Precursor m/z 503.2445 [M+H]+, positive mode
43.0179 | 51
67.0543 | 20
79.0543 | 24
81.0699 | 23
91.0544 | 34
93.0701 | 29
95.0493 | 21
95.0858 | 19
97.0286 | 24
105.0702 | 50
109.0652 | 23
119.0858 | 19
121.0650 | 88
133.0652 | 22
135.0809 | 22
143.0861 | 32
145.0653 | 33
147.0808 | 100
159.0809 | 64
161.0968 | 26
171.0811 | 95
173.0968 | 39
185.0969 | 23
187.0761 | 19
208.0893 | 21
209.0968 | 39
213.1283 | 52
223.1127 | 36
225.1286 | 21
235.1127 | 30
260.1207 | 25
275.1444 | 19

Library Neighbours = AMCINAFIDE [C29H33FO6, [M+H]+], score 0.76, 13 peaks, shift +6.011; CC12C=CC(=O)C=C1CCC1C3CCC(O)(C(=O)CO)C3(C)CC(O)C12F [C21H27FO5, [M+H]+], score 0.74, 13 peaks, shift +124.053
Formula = C28H35FO7
Fragments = 159.0809 C11H11O+, 147.0808 C10H11O+, 121.0650 C8H9O+, 105.0702 C8H9+, 43.0179 C2H3O+
Class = Steroids and steroid derivatives / Pregnane steroids
Smiles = CC(=O)OCC(=O)C12OC3(CCCC3)OC1CC1C3CCC4=CC(=O)C=CC4(C)C3(F)C(O)CC12C
Name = amcinonide
Instrument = Orbitrap ID-X
Collision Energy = NCE 60%
